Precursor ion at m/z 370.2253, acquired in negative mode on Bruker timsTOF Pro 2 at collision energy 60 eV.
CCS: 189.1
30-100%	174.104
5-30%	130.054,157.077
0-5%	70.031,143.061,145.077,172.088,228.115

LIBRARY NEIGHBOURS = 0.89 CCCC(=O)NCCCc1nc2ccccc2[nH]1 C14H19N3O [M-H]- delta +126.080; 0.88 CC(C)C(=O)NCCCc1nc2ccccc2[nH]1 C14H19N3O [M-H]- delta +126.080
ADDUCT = [M-H]-
CANDIDATE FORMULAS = C20H29N5O2 (+1.2 ppm), C15H27F2N9 (-8.5 ppm), C25H29N3 (-9.6 ppm); 30 CHNOPSFCl formulas within 10 ppm
FORMULA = C20H29N5O2
SMILES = C(CNC(=O)CCNC(=O)NC1CCCCC1)Cc1nc2ccccc2[nH]1
